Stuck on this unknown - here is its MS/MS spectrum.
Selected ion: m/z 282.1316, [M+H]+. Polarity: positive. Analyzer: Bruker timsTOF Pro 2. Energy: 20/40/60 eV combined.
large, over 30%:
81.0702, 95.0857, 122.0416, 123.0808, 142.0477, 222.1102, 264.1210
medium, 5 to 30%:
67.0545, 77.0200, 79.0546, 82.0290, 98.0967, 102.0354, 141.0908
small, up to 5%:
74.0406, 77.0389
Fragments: 142.0477 C4H7F3NO+, 123.0808 C8H11O+, 122.0416 C4H6F2NO+, 95.0857 C7H11+, 81.0702 C6H9+
Formula: C12H18F3NO3
Smiles: O=C(O)CC1(NC(=O)CCC(F)(F)F)CCCCC1
